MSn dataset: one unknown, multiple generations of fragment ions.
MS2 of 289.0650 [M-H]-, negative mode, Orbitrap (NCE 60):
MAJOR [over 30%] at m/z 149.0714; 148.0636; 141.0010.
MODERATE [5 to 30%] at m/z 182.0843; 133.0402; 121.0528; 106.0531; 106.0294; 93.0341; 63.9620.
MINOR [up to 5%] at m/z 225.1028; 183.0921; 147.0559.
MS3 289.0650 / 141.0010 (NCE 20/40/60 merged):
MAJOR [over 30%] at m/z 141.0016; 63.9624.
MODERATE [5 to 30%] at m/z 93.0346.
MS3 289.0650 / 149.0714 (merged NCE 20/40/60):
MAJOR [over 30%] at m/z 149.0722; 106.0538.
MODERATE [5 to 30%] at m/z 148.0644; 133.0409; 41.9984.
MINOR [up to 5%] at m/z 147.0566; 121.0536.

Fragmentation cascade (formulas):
C14H13N2O3S-, minus C8H8N2O gives C6H5O2S-
C14H13N2O3S-, minus C6H4O2S gives C8H9N2O-
{"formula": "C14H14N2O3S", "smiles": "CC(=O)Nc1ccc(NS(=O)(=O)c2ccccc2)cc1", "name": "N-{4-[(phenylsulfonyl)amino]phenyl}acetamide"}
